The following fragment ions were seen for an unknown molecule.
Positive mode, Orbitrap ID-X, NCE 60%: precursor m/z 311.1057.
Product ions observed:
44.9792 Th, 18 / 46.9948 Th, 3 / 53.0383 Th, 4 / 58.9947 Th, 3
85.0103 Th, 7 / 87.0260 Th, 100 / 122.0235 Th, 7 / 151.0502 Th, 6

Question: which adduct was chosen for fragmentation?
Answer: [M+H]+
Question: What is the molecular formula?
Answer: C14H18N2O4S
Question: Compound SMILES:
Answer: CCOC(=O)CNC(=O)c1ccnc(OC2CCSC2)c1
